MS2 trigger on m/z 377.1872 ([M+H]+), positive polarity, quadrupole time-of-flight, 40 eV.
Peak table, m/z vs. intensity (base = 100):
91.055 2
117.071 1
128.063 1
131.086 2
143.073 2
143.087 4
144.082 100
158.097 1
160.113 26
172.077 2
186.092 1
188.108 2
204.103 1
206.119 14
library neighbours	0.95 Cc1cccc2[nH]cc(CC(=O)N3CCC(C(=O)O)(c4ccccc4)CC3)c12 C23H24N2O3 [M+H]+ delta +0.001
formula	C23H24N2O3
fragments	206.119 C12H16NO2+; 160.113 C11H14N+; 144.082 C10H10N+
smiles	c12cc(C)ccc1c(CC(=O)N1CCC(C(=O)O)(c3ccccc3)CC1)c[nH]2
